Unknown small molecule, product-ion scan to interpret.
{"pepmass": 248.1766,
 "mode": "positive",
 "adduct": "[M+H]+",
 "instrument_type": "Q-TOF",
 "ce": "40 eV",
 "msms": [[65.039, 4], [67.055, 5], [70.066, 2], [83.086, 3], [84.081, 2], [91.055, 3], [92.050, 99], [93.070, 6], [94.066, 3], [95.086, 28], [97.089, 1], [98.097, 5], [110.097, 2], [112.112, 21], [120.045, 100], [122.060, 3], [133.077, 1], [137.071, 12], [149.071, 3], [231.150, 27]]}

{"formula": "C14H21N3O", "smiles": "Cc1cncc(C(=O)N2CCCC(C)C2CN)c1"}
